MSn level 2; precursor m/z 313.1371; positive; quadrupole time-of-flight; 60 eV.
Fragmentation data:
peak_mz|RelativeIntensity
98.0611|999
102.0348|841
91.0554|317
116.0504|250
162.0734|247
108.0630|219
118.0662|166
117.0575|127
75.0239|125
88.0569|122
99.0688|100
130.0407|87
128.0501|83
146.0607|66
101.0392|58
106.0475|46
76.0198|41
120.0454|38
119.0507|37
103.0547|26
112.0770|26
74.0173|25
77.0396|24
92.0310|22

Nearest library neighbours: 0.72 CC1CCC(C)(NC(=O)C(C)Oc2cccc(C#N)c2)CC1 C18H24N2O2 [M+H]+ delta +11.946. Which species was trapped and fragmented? [M+H]+. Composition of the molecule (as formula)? C15H18F2N2O3. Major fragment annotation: 162.0734 C7H10F2NO+; 116.0504 C5H7FNO+; 108.0630 C4H8F2N+; 102.0348 C4H5FNO+; 98.0611 C5H8NO+. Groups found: amide; methoxy; nitrile; benzene ring. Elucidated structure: COCCN(CC(F)F)C(=O)C(C)Oc1cccc(C#N)c1.
